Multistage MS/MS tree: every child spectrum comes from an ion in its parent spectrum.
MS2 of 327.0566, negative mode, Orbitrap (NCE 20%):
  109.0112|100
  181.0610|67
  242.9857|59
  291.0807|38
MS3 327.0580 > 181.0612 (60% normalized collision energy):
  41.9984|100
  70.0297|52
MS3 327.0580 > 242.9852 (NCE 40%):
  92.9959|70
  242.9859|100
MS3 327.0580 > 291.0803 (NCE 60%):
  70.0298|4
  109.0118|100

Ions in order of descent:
C14H16ClN2O3S- -(C6H7ClS)-> C8H9N2O3-
C14H16ClN2O3S- -(ClH)-> C14H15N2O3S-
1. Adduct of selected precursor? [M+Cl]-
2. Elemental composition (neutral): C14H16N2O3S
3. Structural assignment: O=C1CCC(NC(=O)CCSc2ccccc2)C(=O)N1
